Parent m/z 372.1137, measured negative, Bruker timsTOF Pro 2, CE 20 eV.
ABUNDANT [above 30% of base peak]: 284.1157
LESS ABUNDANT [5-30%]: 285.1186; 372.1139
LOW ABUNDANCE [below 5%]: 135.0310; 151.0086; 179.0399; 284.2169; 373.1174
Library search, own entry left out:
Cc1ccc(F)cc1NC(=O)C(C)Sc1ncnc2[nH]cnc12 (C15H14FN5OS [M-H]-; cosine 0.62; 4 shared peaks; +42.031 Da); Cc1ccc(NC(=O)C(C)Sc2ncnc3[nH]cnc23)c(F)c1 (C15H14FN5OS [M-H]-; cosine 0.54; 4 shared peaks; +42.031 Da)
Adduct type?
[M-H]-
Enter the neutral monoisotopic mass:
373.1209
Write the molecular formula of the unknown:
C17H19N5O3S
Ion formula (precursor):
C17H18N5O3S-
In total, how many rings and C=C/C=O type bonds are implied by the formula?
11
Functional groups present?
amide, methoxy, nitrile, thioether, benzene ring, pyrimidine
Give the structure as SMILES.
COc1ccc(CNC(=O)C(C)Sc2ncc(C#N)c(N)n2)cc1OC
